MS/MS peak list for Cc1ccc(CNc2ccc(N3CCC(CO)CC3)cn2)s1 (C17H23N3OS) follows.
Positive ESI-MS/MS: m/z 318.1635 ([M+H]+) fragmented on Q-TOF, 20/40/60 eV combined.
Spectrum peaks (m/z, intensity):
strong (above 30% of base peak): m/z 220.145 111.027
medium (5-30%): m/z 207.137 318.164 206.130 192.126 208.145
weak (below 5%): m/z 161.107 107.061 77.039 191.119 122.072 78.047
